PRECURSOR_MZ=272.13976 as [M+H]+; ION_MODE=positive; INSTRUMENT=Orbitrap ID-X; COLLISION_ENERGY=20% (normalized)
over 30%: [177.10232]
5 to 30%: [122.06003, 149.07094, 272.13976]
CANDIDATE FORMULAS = C15H17N3O2 (+1.5 ppm), C12H21ClF3N (+3.8 ppm), C13H22NO3P (-4.6 ppm); 10 CHNOPSFCl formulas within 5 ppm
FORMULA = C15H17N3O2
FRAGMENTS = 177.10232 C10H13N2O+, 149.07094 C8H9N2O+, 122.06003 C7H8NO+
SMILES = CCN(C(=O)c1oc(C2CC2)nc1C)c1ccncc1
